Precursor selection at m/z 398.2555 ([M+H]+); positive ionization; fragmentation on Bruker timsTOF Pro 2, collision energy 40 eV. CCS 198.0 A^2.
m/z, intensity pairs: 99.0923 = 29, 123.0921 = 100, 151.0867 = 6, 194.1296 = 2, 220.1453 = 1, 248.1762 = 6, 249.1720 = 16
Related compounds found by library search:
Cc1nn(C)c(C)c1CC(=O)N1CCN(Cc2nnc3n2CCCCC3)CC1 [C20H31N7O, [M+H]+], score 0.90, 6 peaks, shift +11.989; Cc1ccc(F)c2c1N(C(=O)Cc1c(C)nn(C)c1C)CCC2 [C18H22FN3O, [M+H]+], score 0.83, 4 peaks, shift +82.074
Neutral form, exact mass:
397.2478
Formula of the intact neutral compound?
C22H31N5O2
Does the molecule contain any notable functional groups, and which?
amide, tertiary amine, benzene ring, piperazine, pyrazole
Candidate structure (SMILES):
Cc1cccc(NC(=O)CN2CCN(C(=O)Cc3c(C)nn(C)c3C)CC2)c1C
